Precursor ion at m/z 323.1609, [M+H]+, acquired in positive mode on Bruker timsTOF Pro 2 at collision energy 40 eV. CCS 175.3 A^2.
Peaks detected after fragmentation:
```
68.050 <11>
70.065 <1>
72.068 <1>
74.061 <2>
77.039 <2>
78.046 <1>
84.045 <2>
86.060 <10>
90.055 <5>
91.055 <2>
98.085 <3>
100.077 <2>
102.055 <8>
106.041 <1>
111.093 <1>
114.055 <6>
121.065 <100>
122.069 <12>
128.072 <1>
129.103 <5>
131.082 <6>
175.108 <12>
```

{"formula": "C16H22N2O5", "smiles": "COc1ccc(CC(=O)N2CC(O)C(N(C)CC(=O)O)C2)cc1", "name": "2-{[(4R)-4-hydroxy-1-[2-(4-methoxyphenyl)acetyl]pyrrolidin-3-yl](methyl)amino}acetic acid"}
